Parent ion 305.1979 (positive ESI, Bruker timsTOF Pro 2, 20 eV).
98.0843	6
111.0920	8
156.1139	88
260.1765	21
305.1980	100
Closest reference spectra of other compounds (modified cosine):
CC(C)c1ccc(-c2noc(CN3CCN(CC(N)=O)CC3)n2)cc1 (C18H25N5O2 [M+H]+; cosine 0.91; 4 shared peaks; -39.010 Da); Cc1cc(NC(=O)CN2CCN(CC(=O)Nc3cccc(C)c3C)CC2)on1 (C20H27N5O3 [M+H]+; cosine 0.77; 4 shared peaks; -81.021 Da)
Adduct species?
[M+H]+
Mass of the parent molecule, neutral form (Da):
304.1899
Which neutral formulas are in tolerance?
C16H24N4O2 (+2.3 ppm), C14H29N2O3P (-3.1 ppm), C11H24F4N4O (+6.6 ppm), C15H28O6 (+6.7 ppm), C9H21FN10O (+7.4 ppm); 12 CHNOPSFCl formulas within 10 ppm
Formula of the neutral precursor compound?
C16H24N4O2
Major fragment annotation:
260.1765 C15H22N3O+, 156.1139 C7H14N3O+, 111.0920 C6H11N2+, 98.0843 C5H10N2+
Losses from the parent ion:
CH3NO (formamide (or NH3 + CO)) to 260.1765
Give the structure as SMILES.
C1CN(CC(=O)Nc2cccc(CC)c2)CCN1CC(N)=O
